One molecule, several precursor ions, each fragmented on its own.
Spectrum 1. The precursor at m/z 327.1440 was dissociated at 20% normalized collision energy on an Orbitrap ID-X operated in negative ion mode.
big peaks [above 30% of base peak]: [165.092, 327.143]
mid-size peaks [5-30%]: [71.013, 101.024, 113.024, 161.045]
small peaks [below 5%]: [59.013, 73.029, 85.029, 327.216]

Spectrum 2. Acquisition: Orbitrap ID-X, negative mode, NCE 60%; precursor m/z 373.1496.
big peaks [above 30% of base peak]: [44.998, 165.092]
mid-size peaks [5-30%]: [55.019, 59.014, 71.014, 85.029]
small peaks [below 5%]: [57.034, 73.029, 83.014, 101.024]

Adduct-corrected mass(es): 328.1513 from 327.1440 as [M-H]-, 328.1514 from 373.1496 as [M+HCOO]-.
FORMULA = C16H24O7
FRAGMENTS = from the [M+HCOO]- precursor, 165.092 C10H13O2-, 85.029 C4H5O2-, 71.014 C3H3O2-, 59.014 C2H3O2-, 44.998 CHO2-
SMILES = CC(O)CCc1ccc(OC2OC(CO)C(O)C(O)C2O)cc1
NAME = 4-(3-Hydroxybutyl)phenyl beta-D-glucopyranoside
